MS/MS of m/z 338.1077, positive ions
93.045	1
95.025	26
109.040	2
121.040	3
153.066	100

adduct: [M+H]+
formula: C16H17ClFN3O2
precursor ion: C16H18ClFN3O2+
smiles: COCCn1ccc(C(=O)N2CCCc3cc(Cl)cc(F)c32)n1
name: 6-chloro-8-fluoro-1-[1-(2-methoxyethyl)-1H-pyrazole-3-carbonyl]-1,2,3,4-tetrahydroquinoline
instrument: Bruker timsTOF Pro 2
collision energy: 40 eV
ccs: 176.3
